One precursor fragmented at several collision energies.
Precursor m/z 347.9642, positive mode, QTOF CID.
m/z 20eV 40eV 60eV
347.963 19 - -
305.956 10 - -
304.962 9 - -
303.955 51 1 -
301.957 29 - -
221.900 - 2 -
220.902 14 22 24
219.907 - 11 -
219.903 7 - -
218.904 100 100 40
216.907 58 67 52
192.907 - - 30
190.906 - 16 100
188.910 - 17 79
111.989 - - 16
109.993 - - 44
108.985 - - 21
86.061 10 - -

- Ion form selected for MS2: [M+H]+
- Which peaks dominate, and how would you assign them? 188.910 C6H3BrCl+, 109.993 C6H3Cl+, 108.985 C6H2Cl+
- Assigned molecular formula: C12H11BrClNO4
- What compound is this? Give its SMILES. c1cc(Cl)c(C(=O)N2CCOC(C(=O)O)C2)cc1Br
